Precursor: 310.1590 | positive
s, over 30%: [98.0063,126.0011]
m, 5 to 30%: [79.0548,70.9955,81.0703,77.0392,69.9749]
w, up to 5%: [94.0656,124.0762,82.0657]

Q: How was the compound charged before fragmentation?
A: [M+H]+
Q: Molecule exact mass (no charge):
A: 309.1511
Q: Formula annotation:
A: C15H23N3O2S
Q: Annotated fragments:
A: 126.0011 C5H4NOS+, 98.0063 C4H4NS+, 81.0703 C6H9+, 79.0548 C6H7+, 77.0392 C6H5+
Q: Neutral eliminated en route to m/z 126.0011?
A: C10H20N2O
Q: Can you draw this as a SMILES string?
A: Cc1cc(C(=O)NC2CC(N3CCOCC3)C2(C)C)ns1
Q: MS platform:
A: Bruker timsTOF Pro 2
Q: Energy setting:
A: 60 eV
Q: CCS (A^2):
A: 173.0
